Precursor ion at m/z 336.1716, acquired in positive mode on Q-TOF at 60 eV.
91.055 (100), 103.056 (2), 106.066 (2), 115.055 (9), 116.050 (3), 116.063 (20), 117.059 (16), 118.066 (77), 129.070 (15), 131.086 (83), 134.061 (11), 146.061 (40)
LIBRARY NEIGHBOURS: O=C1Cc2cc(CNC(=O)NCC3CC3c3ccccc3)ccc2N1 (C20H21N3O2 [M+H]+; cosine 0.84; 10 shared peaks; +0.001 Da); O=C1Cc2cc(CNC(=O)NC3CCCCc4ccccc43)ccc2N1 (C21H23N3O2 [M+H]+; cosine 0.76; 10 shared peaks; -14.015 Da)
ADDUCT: [M+H]+
CANDIDATE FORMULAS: C19H26ClNO2 (-2.6 ppm), C20H21N3O2 (+2.8 ppm), C12H22F5N3O2 (+3.3 ppm), C16H27ClFNO3 (-6.0 ppm), C15H21F4N3O (+6.7 ppm); 36 CHNOPSFCl formulas within 10 ppm
FORMULA: C20H21N3O2
PRECURSOR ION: C20H22N3O2+
FRAGMENTS: 146.061 C9H8NO+; 131.086 C10H11+; 118.066 C8H8N+; 116.063 C9H8+; 91.055 C7H7+
SMILES: O=C1Cc2cc(CNC(=O)NC3CCCc4ccccc43)ccc2N1
